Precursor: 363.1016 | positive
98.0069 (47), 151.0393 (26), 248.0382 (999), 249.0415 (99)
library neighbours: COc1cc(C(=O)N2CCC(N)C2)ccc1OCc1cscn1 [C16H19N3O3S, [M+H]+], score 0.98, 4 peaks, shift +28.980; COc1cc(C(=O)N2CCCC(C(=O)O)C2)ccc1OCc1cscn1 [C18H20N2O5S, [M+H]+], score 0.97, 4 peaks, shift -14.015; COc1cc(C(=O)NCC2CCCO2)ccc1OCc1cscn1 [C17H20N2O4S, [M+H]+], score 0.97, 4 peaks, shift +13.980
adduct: [M+H]+
candidate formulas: C14H20Cl2F4N2 (+1.0 ppm), C17H18N2O5S (+1.9 ppm), C14H20Cl2N4O3 (+8.5 ppm); 125 CHNOPSFCl formulas within 10 ppm
formula: C17H18N2O5S
fragments: 248.0382 C12H10NO3S+; 98.0069 C4H4NS+
groups: carboxylic acid; amide; methoxy; benzene ring; pyrrolidine; thiazole
smiles: COc1cc(C(=O)N2CCCC2C(=O)O)ccc1OCc1cscn1
instrument: Bruker timsTOF Pro 2
collision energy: 20 eV
ccs: 182.9
